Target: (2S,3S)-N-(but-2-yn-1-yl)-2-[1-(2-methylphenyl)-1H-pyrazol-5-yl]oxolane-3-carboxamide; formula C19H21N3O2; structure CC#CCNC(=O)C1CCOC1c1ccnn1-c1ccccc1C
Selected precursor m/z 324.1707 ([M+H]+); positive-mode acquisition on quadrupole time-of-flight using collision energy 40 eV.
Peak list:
mz[159.0928] = 71 = C10H11N2+
mz[169.0788] = 63 = C11H9N2+
mz[170.0872] = 28
mz[183.0930] = 49 = C12H11N2+
mz[196.1005] = 34 = C13H12N2+
mz[199.1236] = 49 = C13H15N2+
mz[211.1240] = 41 = C14H15N2+
mz[229.1346] = 100 = C14H17N2O+
Collision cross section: 180.8
